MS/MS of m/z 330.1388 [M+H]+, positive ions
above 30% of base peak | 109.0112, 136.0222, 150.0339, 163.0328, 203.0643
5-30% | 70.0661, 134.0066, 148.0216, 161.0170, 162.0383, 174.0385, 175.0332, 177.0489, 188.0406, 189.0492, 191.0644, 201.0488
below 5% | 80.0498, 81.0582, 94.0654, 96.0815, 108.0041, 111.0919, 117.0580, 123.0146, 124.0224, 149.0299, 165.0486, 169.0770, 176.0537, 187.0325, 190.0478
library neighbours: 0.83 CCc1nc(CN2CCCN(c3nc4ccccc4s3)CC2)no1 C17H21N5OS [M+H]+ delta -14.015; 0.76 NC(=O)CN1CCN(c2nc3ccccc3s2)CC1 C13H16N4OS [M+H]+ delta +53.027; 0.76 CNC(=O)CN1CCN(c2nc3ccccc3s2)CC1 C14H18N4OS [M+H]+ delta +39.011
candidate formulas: C16H19N5OS (+1.5 ppm), C11H14F3N9 (-2.7 ppm), C14H26Cl2FNO2 (-2.9 ppm); 45 CHNOPSFCl formulas within 10 ppm
formula: C16H19N5OS
fragments: 203.0643 C11H11N2S+; 163.0328 C8H7N2S+; 136.0222 C7H6NS+
smiles: Cc1nc(CN2CCCN(c3nc4ccccc4s3)CC2)no1
name: 2-{4-[(5-methyl-1,2,4-oxadiazol-3-yl)methyl]-1,4-diazepan-1-yl}-1,3-benzothiazole
instrument: Bruker timsTOF Pro 2
collision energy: 60 eV
ccs: 172.2
